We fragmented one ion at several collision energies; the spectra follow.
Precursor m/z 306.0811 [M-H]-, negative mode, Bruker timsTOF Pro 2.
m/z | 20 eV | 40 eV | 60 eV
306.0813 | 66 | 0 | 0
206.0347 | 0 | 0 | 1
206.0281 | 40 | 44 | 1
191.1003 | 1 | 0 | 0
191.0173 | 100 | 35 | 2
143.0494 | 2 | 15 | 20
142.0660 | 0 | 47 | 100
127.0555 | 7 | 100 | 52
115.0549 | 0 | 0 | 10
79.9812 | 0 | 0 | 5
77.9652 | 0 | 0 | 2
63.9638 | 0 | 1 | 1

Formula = C15H17NO4S
Smiles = CC(C)C(NS(=O)(=O)c1ccc2ccccc2c1)C(=O)O
